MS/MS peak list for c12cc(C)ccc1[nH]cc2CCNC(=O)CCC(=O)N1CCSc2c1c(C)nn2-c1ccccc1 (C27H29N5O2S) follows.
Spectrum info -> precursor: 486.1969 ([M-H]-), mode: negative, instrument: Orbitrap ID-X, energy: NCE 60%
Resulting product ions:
ProductMz | Relative | annotation
:-: | :-: | :-:
230.0758 | 999 | C12H12N3S-
98.0243 | 390 | C4H4NO2-
57.9752 | 151 | 
131.0611 | 83 | 
204.0598 | 77 | C10H10N3S-
143.0610 | 68 | 
56.9799 | 68 | C2HS-
